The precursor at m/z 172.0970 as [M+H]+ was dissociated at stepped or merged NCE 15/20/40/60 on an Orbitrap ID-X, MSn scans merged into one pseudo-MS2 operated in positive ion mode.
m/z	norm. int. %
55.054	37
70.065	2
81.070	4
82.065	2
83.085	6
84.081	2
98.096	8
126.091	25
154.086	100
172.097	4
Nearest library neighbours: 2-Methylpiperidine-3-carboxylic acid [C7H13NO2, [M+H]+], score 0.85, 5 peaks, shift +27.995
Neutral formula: C8H13NO3
Contained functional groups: carboxylic acid, lactam
Compound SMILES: O=C(O)CC1CCCCNC1=O
Putative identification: 2-(2-oxoazepan-3-yl)acetic acid
